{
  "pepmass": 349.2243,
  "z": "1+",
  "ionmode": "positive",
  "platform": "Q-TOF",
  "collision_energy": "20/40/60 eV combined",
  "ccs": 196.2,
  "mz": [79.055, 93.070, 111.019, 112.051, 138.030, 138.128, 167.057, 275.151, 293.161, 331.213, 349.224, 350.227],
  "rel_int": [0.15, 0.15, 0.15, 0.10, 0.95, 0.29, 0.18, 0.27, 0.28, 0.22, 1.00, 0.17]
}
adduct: [M+H]+
precursor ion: C18H29N4O3+
neutral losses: H2O (water) to 331.213; C4H8 (butene) to 293.161
formula: C18H28N4O3
rdbe: 7
smiles: CC(C)COc1cc(NC(=O)N2CCC(O)(C3CCC3)CC2)ncn1
